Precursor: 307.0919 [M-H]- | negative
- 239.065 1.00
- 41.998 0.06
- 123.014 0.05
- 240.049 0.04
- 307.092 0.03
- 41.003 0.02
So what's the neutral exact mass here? 308.0983. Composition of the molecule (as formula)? C18H16N2OS. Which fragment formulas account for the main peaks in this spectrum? 239.065 C14H11N2S-, 41.998 CNO-. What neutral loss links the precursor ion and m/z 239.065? C4H4O. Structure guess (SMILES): Cc1ccc2sc(-c3ccc(NC(=O)C4CC4)cc3)nc2c1. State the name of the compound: N-[4-(5-methyl-1,3-benzothiazol-2-yl)phenyl]cyclopropanecarboxamide. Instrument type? Orbitrap ID-X. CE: NCE 60%.
